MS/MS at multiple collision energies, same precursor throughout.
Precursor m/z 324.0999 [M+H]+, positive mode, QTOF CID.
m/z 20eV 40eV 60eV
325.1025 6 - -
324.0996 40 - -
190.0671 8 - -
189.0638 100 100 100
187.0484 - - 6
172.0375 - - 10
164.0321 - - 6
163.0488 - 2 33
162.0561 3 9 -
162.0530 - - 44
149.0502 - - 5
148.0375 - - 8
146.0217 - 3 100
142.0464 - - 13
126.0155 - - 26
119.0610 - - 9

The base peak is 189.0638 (C8H8F3N2+) when the collision energy is low and 146.0217 (C6H3F3N+) when it is high.
Formula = C12H16F3N3O2S
Smiles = O=S1(=O)CCN(CCNc2ccc(C(F)(F)F)cn2)CC1
